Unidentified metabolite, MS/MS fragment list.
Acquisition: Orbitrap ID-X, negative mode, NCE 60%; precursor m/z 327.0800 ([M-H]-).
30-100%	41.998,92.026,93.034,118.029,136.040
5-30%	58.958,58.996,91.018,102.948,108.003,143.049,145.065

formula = C17H16N2O3S
smiles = c1c(C=NNC(=O)c2ccccc2O)cccc1OC1CSC1
